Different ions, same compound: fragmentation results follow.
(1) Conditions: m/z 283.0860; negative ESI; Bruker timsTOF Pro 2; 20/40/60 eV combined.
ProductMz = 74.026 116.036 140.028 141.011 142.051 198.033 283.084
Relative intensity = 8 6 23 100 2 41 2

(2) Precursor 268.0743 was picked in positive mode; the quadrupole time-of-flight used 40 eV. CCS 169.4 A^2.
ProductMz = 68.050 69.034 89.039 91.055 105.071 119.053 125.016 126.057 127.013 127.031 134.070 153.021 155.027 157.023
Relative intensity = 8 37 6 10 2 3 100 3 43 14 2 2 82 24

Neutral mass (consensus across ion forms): 284.0933 from 283.0860 as [M-H]-; 284.0936 from 268.0743 as [M+H-NH3]+
1. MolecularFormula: C13H17ClN2O3
2. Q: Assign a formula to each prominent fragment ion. from the [M+H-NH3]+ precursor, 155.027 C8H8ClO+; 127.031 C7H8Cl+; 125.016 C7H6Cl+; 91.055 C7H7+; 69.034 C4H5O+
3. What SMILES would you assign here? Cc1cc(Cl)ccc1OCC(=O)NC(C)CC(N)=O
